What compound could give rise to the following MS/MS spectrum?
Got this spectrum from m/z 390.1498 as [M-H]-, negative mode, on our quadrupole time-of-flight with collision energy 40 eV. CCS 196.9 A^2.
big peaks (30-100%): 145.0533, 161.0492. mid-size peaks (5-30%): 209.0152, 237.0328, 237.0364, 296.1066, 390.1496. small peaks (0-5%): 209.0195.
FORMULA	C19H25N3O4S
SMILES	Cc1ccc(CN(CCN(C)C)S(=O)(=O)c2ccc3c(c2)CCC(=O)N3)o1
NAME	N-[2-(dimethylamino)ethyl]-N-[(5-methylfuran-2-yl)methyl]-2-oxo-1,2,3,4-tetrahydroquinoline-6-sulfonamide
